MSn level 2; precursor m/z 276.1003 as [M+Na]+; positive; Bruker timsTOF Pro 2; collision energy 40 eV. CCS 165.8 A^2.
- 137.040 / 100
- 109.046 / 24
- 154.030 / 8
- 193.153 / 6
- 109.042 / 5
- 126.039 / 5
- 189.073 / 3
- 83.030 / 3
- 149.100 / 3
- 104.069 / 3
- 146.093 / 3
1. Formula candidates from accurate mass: C13H16FNO3 (-1.4 ppm), C10H17F2NO4 (-5.9 ppm), C11H15F4NO (+8.3 ppm); 15 CHNOPSFCl formulas within 10 ppm
2. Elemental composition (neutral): C13H16FNO3
3. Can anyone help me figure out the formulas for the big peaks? 189.073 C12H10FO+; 137.040 C8H6FO+; 109.046 C7H6F+
4. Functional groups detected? carboxylic acid, amide, benzene ring, aryl fluoride
5. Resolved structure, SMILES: CCN(CCC(=O)O)C(=O)c1cc(F)ccc1C
6. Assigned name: 3-[N-ethyl-1-(5-fluoro-2-methylphenyl)formamido]propanoic acid
